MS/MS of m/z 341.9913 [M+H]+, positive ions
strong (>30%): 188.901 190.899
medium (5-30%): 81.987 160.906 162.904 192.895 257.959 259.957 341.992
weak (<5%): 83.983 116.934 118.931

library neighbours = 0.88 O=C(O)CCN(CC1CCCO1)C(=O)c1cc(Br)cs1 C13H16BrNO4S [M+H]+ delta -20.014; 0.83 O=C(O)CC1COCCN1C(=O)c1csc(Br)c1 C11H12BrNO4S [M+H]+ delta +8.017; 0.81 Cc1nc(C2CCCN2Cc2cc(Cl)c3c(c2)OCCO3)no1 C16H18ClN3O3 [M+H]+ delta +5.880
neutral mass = 340.9834
formula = C12H12BrN3O2S
groups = amide; pyrrolidine; thiophene; aryl bromide
smiles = c1(C)nc(C2CCCN2C(=O)c2csc(Br)c2)no1
instrument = Bruker timsTOF Pro 2
collision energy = stepped 20/40/60 eV
ccs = 165.2
